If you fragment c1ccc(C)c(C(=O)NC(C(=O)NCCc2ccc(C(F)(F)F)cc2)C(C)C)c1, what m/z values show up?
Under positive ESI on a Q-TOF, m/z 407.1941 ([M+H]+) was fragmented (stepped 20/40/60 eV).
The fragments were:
91.055 24, 119.050 100, 173.058 4 C9H8F3+, 190.085 4 C9H11F3N+, 190.123 39, 218.119 34 C13H16NO2+
CCS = 192.2
